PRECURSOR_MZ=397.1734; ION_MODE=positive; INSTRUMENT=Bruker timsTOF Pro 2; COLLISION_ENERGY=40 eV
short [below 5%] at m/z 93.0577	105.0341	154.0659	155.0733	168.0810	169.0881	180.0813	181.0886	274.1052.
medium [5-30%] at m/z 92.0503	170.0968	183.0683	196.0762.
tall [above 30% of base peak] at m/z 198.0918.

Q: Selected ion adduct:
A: [M+H]+
Q: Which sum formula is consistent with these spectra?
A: C23H22F2N2O2
Q: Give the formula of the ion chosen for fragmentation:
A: C23H23F2N2O2+
Q: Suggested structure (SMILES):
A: Fc1ccc(C2CN(Cc3cccc(OCc4ccccn4)c3)CCO2)c(F)c1
